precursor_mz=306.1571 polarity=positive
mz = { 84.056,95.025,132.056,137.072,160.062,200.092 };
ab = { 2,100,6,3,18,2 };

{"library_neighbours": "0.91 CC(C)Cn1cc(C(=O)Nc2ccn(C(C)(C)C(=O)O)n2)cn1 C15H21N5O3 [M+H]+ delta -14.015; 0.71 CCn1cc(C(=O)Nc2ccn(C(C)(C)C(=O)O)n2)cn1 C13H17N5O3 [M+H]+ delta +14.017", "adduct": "[M+H]+", "candidate_formulas": "C11H20FN5O4 (-0.4 ppm), C14H19N5O3 (+3.4 ppm), C12H21F2N5S (+4.1 ppm), C11H23N5O3S (-7.7 ppm), C19H19N3O (-9.8 ppm); 20 CHNOPSFCl formulas within 10 ppm", "formula": "C14H19N5O3", "fragments": "160.062 C7H6N5+; 132.056 C7H6N3+; 95.025 C4H3N2O+", "groups": "carboxylic acid; amide; pyrazole", "smiles": "CC(C)n1ccc(C(=O)Nc2ccn(C(C)(C)C(=O)O)n2)n1", "instrument": "Bruker timsTOF Pro 2", "collision_energy": "60 eV", "ccs": "175.4"}
